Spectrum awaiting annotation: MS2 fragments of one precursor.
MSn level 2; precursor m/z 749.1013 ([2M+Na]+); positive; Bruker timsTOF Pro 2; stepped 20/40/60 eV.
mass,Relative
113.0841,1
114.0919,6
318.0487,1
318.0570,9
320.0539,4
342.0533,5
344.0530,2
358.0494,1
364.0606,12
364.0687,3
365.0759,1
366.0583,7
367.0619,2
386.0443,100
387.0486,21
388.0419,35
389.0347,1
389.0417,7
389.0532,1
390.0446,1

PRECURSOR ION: C28H36Cl2N2NaO12S2+
FRAGMENTS: 342.0533 C13H18ClNNaO4S+, 318.0570 C13H17ClNO4S+, 114.0919 C6H12NO+
FORMULA: C14H18ClNO6S
GROUPS: carboxylic acid, methoxy, sulfonamide, benzene ring, pyrrolidine, aryl chloride
SMILES: COCC1(C(=O)O)CCCN1S(=O)(=O)c1ccc(Cl)cc1OC
